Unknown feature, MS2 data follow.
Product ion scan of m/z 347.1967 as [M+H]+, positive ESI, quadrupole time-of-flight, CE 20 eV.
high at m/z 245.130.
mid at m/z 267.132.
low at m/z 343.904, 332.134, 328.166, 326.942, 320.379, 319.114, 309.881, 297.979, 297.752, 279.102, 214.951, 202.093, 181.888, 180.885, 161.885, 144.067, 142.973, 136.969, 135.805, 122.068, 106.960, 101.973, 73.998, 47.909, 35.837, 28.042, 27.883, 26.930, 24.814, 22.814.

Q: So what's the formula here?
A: C19H26N2O4
Q: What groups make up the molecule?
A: amide; lactam; benzene ring
Q: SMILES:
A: CC1CC(=O)NCCN1C(=O)c1ccccc1COC1CCOCC1
Q: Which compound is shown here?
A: 7-methyl-1-{2-[(oxan-4-yloxy)methyl]benzoyl}-1,4-diazepan-5-one
